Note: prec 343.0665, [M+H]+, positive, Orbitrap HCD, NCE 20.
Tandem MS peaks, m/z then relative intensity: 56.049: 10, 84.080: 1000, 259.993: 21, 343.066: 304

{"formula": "C14H19IN2", "precursor_ion": "C14H20IN2+", "groups": "secondary amine; tertiary amine; benzene ring; piperidine", "smiles": "c12c(I)cccc1CN(C1CCCNC1)CC2"}
